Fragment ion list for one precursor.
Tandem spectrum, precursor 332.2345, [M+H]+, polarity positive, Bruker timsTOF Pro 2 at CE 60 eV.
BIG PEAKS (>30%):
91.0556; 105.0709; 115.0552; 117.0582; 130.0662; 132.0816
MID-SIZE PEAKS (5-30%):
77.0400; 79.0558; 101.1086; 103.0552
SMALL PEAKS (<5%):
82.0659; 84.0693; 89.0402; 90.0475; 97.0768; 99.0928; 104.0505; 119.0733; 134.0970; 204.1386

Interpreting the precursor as [M+H]+ gives M = 332.2345 - 1.0073, i.e. 331.2272 Da.
Against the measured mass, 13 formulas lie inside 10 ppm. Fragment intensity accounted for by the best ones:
C19H29N3O2 +3.8 ppm, 100%
C14H27F2N7 -7.2 ppm, 57%
C24H29N -8.4 ppm, 95%
C12H26FN9O +8.4 ppm, 57%
Under C19H29N3O2, m/z 101.1086 reads as C5H13N2+; under C24H29N it has no valid formula.
Top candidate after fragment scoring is C19H29N3O2 at +3.8 ppm with RDBE 7.
Product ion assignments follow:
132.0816 C9H10N+, loss of C10H20N2O2
130.0662 C9H8N+, loss of C10H22N2O2
117.0582 C8H7N+, loss of C11H23N2O2
115.0552 C9H7+, loss of C10H23N3O2
105.0709 C8H9+, loss of C11H21N3O2
Fragment-to-structure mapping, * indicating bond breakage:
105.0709 *CC(*)c1ccccc1
Verdict: 2-(5,5-dimethyl-2-phenylmorpholin-4-yl)-1-(4-methylpiperazin-1-yl)ethan-1-one, formula C19H29N3O2, SMILES CN1CCN(C(=O)CN2CC(c3ccccc3)OCC2(C)C)CC1.
